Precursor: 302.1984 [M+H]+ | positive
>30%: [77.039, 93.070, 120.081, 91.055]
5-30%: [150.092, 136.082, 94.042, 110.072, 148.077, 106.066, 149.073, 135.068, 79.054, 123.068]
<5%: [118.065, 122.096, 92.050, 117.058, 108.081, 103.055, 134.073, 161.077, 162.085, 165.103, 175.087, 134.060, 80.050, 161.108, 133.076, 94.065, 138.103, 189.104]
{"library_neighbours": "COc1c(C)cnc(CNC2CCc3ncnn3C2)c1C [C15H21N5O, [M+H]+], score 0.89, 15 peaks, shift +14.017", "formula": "C16H23N5O", "fragments": "150.092 C9H12NO+, 120.081 C8H10N+, 91.055 C7H7+", "smiles": "COc1c(C)cnc(CNC2CCc3nc(C)nn3C2)c1C", "name": "N-[(4-methoxy-3,5-dimethylpyridin-2-yl)methyl]-2-methyl-5H,6H,7H,8H-[1,2,4]triazolo[1,5-a]pyridin-6-amine", "instrument": "Bruker timsTOF Pro 2", "collision_energy": "60 eV", "ccs": "166.8"}
